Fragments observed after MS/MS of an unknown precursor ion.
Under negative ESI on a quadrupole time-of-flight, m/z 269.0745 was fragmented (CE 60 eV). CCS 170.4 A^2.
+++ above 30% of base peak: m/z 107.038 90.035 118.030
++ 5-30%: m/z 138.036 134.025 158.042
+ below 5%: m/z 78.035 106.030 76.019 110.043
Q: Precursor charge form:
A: [M-H]-
Q: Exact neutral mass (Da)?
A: 270.0816
Q: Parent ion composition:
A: C12H11F2N2O3-
Q: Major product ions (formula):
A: 138.036 C7H5FNO-; 134.025 C7H4NO2-; 118.030 C7H4NO-; 107.038 C6H5NO-; 90.035 C6H4N-
Q: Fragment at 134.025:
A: C7H4NO2-
Q: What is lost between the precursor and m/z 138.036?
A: C5H6FNO2
Q: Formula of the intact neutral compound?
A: C12H12F2N2O3
Q: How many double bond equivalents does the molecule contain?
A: 7
Q: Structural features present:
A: amide, lactam, benzene ring
Q: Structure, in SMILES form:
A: O=C1CCC(C(=O)Nc2ccc(OC(F)F)cc2)N1
